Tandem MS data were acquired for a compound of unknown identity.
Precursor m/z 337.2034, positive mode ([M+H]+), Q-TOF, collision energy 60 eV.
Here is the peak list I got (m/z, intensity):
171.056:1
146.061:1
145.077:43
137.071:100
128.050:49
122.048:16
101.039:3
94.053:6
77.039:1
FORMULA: C20H24N4O
SMILES: CC(C)c1cc(C(=O)Nc2ccc3ccccc3n2)nn1C(C)(C)C
